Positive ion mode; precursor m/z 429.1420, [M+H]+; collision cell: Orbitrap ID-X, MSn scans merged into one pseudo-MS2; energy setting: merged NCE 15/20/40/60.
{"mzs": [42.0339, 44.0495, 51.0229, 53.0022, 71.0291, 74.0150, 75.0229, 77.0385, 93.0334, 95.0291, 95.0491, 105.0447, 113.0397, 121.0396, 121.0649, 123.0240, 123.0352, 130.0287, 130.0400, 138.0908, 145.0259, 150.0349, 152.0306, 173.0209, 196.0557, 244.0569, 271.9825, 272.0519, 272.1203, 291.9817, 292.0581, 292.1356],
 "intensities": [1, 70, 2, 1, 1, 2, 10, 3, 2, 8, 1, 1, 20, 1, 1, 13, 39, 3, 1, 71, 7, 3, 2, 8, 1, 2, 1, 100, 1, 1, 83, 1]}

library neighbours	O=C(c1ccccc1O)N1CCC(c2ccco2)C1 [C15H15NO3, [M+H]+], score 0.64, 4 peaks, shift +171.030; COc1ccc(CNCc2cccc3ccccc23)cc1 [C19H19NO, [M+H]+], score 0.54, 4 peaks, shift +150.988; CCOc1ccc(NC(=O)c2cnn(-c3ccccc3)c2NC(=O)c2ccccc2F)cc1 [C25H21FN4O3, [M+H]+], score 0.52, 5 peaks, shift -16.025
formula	C23H19F3N2O3
precursor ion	C23H20F3N2O3+
fragments	292.0581 C15H9F3NO2+, 272.0519 C15H8F2NO2+, 138.0908 C8H12NO+
rdbe	14
groups	amide; benzene ring; trifluoromethyl
smiles	O=C(NCCOc1ccccc1)c1ccccc1NC(=O)c1ccccc1C(F)(F)F
